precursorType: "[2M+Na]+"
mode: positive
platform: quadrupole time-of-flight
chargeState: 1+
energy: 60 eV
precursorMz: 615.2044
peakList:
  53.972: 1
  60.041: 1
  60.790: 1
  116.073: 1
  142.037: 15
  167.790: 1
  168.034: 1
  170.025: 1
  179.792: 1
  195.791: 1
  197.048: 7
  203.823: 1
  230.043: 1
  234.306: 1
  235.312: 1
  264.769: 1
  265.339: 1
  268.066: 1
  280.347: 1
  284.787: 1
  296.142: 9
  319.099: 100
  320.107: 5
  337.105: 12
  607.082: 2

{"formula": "C16H13FN4O", "precursor_ion": "C32H26F2N8NaO2+", "smiles": "n1ccn2ccnc(C(=O)NC3CC3c3ccc(F)cc3)c12", "name": "N-[(1R,2S)-2-(4-fluorophenyl)cyclopropyl]imidazo[1,2-a]pyrazine-8-carboxamide"}
